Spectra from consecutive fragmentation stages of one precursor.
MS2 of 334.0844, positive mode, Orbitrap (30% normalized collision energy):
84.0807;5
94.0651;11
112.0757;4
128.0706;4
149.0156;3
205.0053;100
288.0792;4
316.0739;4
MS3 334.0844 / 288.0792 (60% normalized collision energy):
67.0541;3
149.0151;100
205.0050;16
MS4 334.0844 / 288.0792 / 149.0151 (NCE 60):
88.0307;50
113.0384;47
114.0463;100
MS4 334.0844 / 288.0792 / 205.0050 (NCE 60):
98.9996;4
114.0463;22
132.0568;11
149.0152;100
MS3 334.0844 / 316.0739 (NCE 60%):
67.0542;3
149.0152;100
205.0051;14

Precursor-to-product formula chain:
C17H17ClNO4+, minus CH2O2 gives C16H15ClNO2+, minus C7H9NO2 gives C9H6Cl+
C17H17ClNO4+, minus CH2O2 gives C16H15ClNO2+, minus C5H9N gives C11H6ClO2+
C17H17ClNO4+, minus H2O gives C17H15ClNO3+
Q: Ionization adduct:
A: [M+H]+
Q: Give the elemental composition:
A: C17H16ClNO4
Q: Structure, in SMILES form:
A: O=C(O)C1CCCN(C(=O)c2ccc(-c3ccccc3Cl)o2)C1
